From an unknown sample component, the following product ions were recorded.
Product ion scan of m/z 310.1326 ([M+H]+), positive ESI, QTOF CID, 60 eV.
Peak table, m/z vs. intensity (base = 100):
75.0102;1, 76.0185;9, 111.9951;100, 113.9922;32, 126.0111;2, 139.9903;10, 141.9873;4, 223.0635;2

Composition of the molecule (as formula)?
C15H20ClN3O2
Write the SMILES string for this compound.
O=C(c1ccc(Cl)cn1)N1CCCC1CN1CCOCC1
Known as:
4-{[1-(5-chloropyridine-2-carbonyl)pyrrolidin-2-yl]methyl}morpholine
